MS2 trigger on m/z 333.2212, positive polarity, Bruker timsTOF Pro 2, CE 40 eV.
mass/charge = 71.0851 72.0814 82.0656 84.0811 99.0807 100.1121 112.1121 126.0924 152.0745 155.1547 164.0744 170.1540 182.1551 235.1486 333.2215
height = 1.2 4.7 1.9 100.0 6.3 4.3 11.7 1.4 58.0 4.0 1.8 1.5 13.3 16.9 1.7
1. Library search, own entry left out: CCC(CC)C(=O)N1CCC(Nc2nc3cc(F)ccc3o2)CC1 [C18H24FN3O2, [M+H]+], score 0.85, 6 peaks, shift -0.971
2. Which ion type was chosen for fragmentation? [M+H]+
3. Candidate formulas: C16H30ClFN4 (-1.1 ppm), C16H32N2O3S (+1.7 ppm), C19H28F4 (+3.6 ppm), C18H33ClO3 (+6.3 ppm), C16H29FN2O4 (+8.4 ppm); 16 CHNOPSFCl formulas within 10 ppm
4. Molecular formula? C16H32N2O3S
5. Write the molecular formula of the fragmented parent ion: C16H33N2O3S+
6. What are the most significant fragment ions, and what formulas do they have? 235.1486 C10H23N2O2S+; 152.0745 C5H14NO2S+; 84.0811 C5H10N+
7. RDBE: 2
8. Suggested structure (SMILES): CC(C)(C)CC(=O)N1CCC(NCC(C)(C)S(C)(=O)=O)CC1
9. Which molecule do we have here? 1-{4-[(2-methanesulfonyl-2-methylpropyl)amino]piperidin-1-yl}-3,3-dimethylbutan-1-one
